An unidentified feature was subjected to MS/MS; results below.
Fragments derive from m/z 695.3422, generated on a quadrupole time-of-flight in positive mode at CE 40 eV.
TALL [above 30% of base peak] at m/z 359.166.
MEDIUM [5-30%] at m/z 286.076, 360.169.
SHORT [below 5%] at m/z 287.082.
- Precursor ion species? [2M+Na]+
- what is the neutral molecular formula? C17H22F2N4O
- Please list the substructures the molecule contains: urea; benzene ring; imidazole
- Best-matching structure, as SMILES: CC(C)N(C)C(=O)NC(Cc1nccn1C(F)F)c1ccccc1
